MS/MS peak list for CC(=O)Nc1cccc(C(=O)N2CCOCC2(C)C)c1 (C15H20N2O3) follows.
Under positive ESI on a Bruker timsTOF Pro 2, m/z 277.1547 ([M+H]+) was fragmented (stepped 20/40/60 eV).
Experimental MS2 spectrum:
'65.039': 9
'92.050': 32
'93.034': 8
'106.065': 6
'119.061': 7
'120.045': 4
'134.061': 45
'161.071': 9
'162.056': 92
'205.098': 100
'206.092': 23
'277.155': 15
Collision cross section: 164.8
